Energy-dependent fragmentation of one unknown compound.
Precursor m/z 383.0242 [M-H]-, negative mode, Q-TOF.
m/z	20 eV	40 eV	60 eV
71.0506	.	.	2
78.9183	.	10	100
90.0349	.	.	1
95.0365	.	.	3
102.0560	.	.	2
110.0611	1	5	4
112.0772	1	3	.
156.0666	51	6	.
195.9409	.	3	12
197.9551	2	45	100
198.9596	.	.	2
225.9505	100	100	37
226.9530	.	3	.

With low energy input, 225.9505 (C8H5BrNO2-) is the prominent product ion; with high energy input, 78.9183 (Br-) is.
Q: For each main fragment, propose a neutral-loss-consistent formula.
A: 225.9505 C8H5BrNO2-; 197.9551 C7H5BrNO-; 195.9409 C7H3BrNO-; 156.0666 C7H10NO3-; 78.9183 Br-
Q: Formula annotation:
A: C15H17BrN2O5
Q: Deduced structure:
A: OC(=O)C(C)N(C)C(=O)CCN1C(=O)COc2cc(Br)ccc21
